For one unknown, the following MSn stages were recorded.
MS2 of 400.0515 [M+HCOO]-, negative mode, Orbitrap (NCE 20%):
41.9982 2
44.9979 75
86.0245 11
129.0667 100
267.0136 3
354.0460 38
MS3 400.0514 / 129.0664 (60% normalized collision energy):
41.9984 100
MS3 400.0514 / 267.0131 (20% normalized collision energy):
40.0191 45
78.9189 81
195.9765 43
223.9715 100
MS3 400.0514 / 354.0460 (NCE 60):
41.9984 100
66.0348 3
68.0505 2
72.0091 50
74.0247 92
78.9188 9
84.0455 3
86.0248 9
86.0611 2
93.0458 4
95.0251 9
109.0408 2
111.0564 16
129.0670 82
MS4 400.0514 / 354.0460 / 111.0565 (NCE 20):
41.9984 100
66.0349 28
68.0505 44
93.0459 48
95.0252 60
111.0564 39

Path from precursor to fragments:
C15H19BrN3O5-, minus C10H10BrNO3 gives C5H9N2O2-
C15H19BrN3O5-, minus C4H7NO4 gives C11H12BrN2O-
C15H19BrN3O5-, minus CH2O2 gives C14H17BrN3O3-, minus C9H10BrNO2 gives C5H7N2O-
Formula: C14H18BrN3O3
Name: N4-[(1R)-1-(4-bromophenyl)ethyl]morpholine-2,4-dicarboxamide
Smiles: CC(NC(=O)N1CCOC(C(N)=O)C1)c1ccc(Br)cc1
